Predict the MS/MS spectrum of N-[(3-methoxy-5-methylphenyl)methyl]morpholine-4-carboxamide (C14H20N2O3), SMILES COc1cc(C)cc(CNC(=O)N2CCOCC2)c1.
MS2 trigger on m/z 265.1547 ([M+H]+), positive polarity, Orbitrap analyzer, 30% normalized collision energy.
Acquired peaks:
70.028:3[C3H4NO+] 70.065:6[C4H8N+] 88.075:100[C4H10NO+] 114.055:19[C5H8NO2+] 135.080:94[C9H11O+]
